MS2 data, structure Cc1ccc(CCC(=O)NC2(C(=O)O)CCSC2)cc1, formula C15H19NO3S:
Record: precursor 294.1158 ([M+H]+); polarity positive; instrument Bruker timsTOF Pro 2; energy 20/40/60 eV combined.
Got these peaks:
85.011:19[C4H5S+] 87.027:10[C4H7S+] 91.055:11[C7H7+] 102.038:33[C4H8NS+] 105.071:100[C8H9+] 119.086:59[C9H11+] 131.017:41[C5H7O2S+] 148.043:91[C5H10NO2S+]
CCS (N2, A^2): 161.3
